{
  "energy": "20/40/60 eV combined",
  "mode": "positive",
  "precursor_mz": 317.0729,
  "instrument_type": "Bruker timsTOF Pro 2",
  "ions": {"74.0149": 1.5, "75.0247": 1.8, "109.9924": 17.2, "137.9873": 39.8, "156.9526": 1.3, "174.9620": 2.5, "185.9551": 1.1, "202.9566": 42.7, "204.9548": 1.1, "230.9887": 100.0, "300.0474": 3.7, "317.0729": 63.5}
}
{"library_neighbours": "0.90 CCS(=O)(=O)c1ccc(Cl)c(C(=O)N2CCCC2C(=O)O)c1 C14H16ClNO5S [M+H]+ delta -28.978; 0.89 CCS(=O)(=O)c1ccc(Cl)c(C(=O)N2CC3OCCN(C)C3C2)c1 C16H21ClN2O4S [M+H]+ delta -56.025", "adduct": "[M+H]+", "neutral_mass": "316.0648", "formula": "C13H17ClN2O3S", "neutral_losses": "H3N (ammonia) to 300.0474", "rdbe": "6", "smiles": "CCS(=O)(=O)c1ccc(Cl)c(C(=O)N2CCC(N)C2)c1", "name": "(3R)-1-[2-chloro-5-(ethanesulfonyl)benzoyl]pyrrolidin-3-amine"}
